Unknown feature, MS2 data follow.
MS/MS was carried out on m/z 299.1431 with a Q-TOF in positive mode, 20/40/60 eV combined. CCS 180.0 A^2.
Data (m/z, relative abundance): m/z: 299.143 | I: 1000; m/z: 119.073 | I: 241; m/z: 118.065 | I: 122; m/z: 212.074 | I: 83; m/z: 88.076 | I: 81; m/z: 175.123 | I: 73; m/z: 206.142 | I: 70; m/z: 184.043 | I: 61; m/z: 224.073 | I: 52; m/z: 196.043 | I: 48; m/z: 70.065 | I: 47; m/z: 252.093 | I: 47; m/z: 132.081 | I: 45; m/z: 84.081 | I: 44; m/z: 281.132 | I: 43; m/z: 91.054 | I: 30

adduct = [M+H]+
formula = C14H22N2O3S
smiles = CCS(=O)(=O)c1ccc(N2CCN(CCO)CC2)cc1
